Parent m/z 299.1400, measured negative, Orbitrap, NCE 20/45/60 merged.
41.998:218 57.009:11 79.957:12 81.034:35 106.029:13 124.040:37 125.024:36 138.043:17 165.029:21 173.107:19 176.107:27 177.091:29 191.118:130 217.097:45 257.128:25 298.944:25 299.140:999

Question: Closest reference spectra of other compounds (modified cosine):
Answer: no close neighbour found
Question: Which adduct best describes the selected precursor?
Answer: [M-H]-
Question: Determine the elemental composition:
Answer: C17H20N2O3
Question: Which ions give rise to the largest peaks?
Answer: 217.097 C12H13N2O2-, 191.118 C11H15N2O-, 124.040 C6H6NO2-, 81.034 C5H5O-, 41.998 CNO-
Question: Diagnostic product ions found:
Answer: 41.998 = cyanate
Question: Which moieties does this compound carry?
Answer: amide, benzene ring, furan
Question: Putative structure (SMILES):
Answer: Cc1occc1C(=O)NNC(=O)c1ccc(C(C)(C)C)cc1
Question: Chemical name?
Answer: N'-(4-tert-butylbenzoyl)-2-methyl-3-furohydrazide
